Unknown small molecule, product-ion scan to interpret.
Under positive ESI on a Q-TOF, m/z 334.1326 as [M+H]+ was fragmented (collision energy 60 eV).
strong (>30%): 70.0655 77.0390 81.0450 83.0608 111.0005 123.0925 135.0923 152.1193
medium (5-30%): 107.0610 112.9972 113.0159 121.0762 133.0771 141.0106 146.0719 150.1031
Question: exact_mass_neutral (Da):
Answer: 333.1244
Question: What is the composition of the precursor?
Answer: C17H21ClN3O2+
Question: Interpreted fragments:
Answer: 152.1193 C8H14N3+, 135.0923 C8H11N2+, 123.0925 C7H11N2+, 111.0005 C6H4Cl+, 83.0608 C4H7N2+, 81.0450 C4H5N2+, 77.0390 C6H5+, 70.0655 C4H8N+
Question: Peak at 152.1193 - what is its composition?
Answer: C8H14N3+
Question: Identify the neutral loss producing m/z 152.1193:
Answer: C9H7ClO2
Question: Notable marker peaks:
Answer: 77.0390 = phenyl
Question: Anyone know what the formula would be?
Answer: C17H20ClN3O2
Question: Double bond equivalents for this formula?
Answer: 9
Question: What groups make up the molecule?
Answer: amide, benzene ring, piperidine, pyrazole, aryl chloride
Question: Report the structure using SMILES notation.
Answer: O=C(CCOc1ccccc1Cl)N1CCCC(c2ccn[nH]2)C1
